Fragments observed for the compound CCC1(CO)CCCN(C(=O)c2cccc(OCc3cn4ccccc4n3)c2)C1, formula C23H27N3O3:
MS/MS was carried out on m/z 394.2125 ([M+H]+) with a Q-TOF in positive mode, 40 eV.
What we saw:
n | m/z | Relative intensity % | label
:-: | :-: | :-: | :-:
1 | 105.0454 | 7 | 
2 | 131.0611 | 100 | C8H7N2+
3 | 195.0927 | 7 | C13H11N2+
4 | 223.0874 | 21 | C14H11N2O+
5 | 234.0795 | 6 | C15H10N2O+
6 | 251.0823 | 35 | C15H11N2O2+
Collision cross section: 196.2
